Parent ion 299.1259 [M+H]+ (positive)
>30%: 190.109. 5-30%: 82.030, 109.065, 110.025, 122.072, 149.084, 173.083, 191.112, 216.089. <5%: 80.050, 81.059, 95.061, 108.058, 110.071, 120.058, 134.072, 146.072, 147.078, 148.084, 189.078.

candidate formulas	C14H14N6O2 (+2.7 ppm), C13H19ClN4O2 (-3.5 ppm), C8H16F2N6O4 (-5.0 ppm), C18H18O4 (-6.3 ppm), C9H20FN4O4P (-6.7 ppm); 38 CHNOPSFCl formulas within 10 ppm
formula	C14H14N6O2
precursor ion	C14H15N6O2+
groups	amide, pyrazole
smiles	Cc1ccc(-n2nc(C)cc2NC(=O)Cc2ccon2)nn1
instrument	Bruker timsTOF Pro 2
collision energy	40 eV
ccs	165.3
